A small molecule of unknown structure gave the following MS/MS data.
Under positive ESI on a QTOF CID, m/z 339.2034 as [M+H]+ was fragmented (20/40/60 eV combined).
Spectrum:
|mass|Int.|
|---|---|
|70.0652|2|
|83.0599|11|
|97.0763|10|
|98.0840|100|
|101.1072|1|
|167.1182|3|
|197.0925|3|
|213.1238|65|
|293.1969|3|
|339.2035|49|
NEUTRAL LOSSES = CH2O2 (formic acid (or H2O + CO)) to 293.1969
FORMULA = C16H26N4O4
RDBE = 6
GROUPS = carboxylic acid, tertiary amine, piperazine
SMILES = CC(C)(C)c1nc(CN2CCN(C3(C(=O)O)CCOC3)CC2)no1
